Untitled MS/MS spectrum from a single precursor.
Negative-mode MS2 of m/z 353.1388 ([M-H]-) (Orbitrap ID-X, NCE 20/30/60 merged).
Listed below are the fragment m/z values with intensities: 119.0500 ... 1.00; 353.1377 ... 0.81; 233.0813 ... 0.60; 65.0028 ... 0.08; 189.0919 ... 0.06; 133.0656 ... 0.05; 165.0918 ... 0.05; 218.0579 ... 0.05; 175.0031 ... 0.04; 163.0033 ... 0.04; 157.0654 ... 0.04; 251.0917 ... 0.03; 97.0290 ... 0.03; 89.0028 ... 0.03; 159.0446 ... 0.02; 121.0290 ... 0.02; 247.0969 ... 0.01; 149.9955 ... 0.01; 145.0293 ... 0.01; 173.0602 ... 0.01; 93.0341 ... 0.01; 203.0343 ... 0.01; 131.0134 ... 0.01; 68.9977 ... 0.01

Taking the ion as [M-H]-, the neutral mass is 353.1388 + 1.0073 = 354.1461 Da.
Formula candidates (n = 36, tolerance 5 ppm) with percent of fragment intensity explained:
C15H23N4O4P +1.1 ppm, 98%
C19H24F2O2S -1.2 ppm, 100%
C21H22O5 -1.8 ppm, 100%
Tied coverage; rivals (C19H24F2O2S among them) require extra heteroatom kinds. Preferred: C21H22O5, -1.8 ppm, RDBE 11.
Peak-by-peak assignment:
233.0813 C13H13O4-, loss of C8H8O
218.0579 C12H10O4-, loss of C9H11O
189.0919 C12H13O2-, loss of C9H8O3
165.0918 C10H13O2-, loss of C11H8O3
163.0033 C8H3O4-, loss of C13H18O
133.0656 C9H9O-, loss of C12H12O4
119.0500 C8H7O-, loss of C13H14O4
Bond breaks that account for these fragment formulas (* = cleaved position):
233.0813 *Oc1c(CC=C(C)C)c(O)cc(OC)c1C(*)=O
189.0919 *c1c(OC)cc(O)c(CC=C(C)C)c1*
119.0500 *CC(*)c1ccc(O)cc1
Compound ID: Isoxanthohumol(Sophora); molecular formula C21H22O5; SMILES COc1cc(O)c(CC=C(C)C)c2c1C(=O)CC(c1ccc(O)cc1)O2
Chemotaxonomic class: Flavans
